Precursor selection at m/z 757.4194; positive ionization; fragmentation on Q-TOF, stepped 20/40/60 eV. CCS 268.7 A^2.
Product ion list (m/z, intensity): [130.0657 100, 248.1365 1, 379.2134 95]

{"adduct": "[2M+H]+", "formula": "C22H26N4O2", "fragments": "379.2134 C22H27N4O2+; 130.0657 C9H8N+", "smiles": "CCN(CC(=O)Nc1cccc(C(=O)N(C)C)c1)Cc1ccc2[nH]ccc2c1"}
